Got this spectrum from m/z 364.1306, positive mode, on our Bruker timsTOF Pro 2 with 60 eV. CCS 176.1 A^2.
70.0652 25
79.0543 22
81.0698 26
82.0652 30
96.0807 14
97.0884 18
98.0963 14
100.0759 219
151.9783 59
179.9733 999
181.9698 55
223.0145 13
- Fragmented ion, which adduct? [M+H]+
- What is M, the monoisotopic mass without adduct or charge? 363.1228
- Possible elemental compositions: C16H24F2NO2PS (-0.1 ppm), C21H13N7 (+0.2 ppm), C15H20F3N3O2S (+1.4 ppm), C13H22FN5O2S2 (+9.4 ppm); 100 CHNOPSFCl formulas within 10 ppm
- Identify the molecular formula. C15H20F3N3O2S
- Major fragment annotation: 179.9733 C5HF3NOS+, 151.9783 C4HF3NS+, 100.0759 C5H10NO+
- Enter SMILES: O=C(c1csc(C(F)(F)F)n1)N1CCCC(CN2CCOCC2)C1
